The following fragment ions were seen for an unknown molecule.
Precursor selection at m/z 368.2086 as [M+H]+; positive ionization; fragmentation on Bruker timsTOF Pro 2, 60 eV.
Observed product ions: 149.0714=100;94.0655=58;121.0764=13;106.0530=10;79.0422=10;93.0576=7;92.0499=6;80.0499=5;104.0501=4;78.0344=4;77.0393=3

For [M+H]+ the neutral molecule weighs 368.2086 - 1.0073 = 367.2013.
35 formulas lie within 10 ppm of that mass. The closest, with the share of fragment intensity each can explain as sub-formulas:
C20H25N5O2 +1.4 ppm, 100%
C15H26ClN9 +3.7 ppm, 100%
C18H24F3N5 +8.0 ppm, 100%
C20H25N5O2 and C15H26ClN9 tie on the fragments. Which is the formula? C20H25N5O2 (+1.4 ppm, RDBE 11).
Peak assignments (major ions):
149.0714 C8H9N2O+, loss of C12H17N3O
121.0764 C7H9N2+, loss of C13H17N3O2
106.0530 C6H6N2+, loss of C14H20N3O2
94.0655 C6H8N+, loss of C14H18N4O2
93.0576 C6H7N+, loss of C14H19N4O2
92.0499 C6H6N+, loss of C14H20N4O2
79.0422 C5H5N+, loss of C15H21N4O2
Portions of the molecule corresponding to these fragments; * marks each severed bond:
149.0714 *C(=O)c1ccc(N(C)C)nc1
121.0764 *c1ccc(N(C)C)nc1
106.0530 *Nc1cc(C)ccn1
94.0655 *c1cc(C)ccn1
Answer: 1-[6-(dimethylamino)pyridine-3-carbonyl]-N-(4-methylpyridin-2-yl)piperidine-4-carboxamide; C20H25N5O2; Cc1ccnc(NC(=O)C2CCN(C(=O)c3ccc(N(C)C)nc3)CC2)c1
